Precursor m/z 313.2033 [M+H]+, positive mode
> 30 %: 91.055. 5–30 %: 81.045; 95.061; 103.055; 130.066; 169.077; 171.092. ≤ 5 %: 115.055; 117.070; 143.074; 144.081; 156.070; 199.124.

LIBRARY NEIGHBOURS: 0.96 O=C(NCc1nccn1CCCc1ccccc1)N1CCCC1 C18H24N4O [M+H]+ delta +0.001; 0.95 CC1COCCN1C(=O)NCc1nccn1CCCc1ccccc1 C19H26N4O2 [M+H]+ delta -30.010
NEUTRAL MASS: 312.1950
CANDIDATE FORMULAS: C15H25FN4O2 (-0.4 ppm), C17H29ClN2O (-2.6 ppm), C18H24N4O (+3.2 ppm), C17H28O5 (+7.5 ppm); 18 CHNOPSFCl formulas within 10 ppm
FORMULA: C18H24N4O
FRAGMENTS: 199.124 C13H15N2+; 103.055 C8H7+; 95.061 C5H7N2+; 91.055 C7H7+; 81.045 C4H5N2+
DIAGNOSTIC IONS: 91.055 = benzyl/tropylium
SMILES: CN(C(=O)NCc1nccn1CCCc1ccccc1)C1CC1
INSTRUMENT: Bruker timsTOF Pro 2
COLLISION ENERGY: 60 eV
CCS: 174.9
